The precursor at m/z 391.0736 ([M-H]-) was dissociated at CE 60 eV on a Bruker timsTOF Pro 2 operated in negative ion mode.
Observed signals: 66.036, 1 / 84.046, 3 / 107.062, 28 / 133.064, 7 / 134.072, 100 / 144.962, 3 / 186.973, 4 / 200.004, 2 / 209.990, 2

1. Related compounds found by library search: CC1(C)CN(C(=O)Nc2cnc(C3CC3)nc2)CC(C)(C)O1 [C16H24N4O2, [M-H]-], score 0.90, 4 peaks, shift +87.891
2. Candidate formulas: C25H8N6 (-0.4 ppm), C18H18Cl2N4O2 (+0.5 ppm), C18H17ClF4O3 (+1.6 ppm), C13H24Cl2FN2O4P (-6.6 ppm), C9H10F6N8O3 (+7.3 ppm); 200 CHNOPSFCl formulas within 10 ppm
3. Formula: C18H18Cl2N4O2
4. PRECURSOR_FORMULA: C18H17Cl2N4O2-
5. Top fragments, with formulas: 186.973 C8H5Cl2O-, 134.072 C7H8N3-, 133.064 C9H9O-, 107.062 C6H7N2-
6. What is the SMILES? O=C(Nc1cnc(C2CC2)nc1)N1CCOC(c2ccc(Cl)c(Cl)c2)C1
